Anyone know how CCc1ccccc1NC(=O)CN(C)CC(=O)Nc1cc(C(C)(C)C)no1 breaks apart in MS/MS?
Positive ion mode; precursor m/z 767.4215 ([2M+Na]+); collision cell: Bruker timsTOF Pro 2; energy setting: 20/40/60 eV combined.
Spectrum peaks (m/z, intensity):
strong (>30%): 395.2057 [C20H28N4NaO3+]
medium (5-30%): 272.1376 [C13H19N3NaO2+] 312.1323
weak (<5%): 298.1167
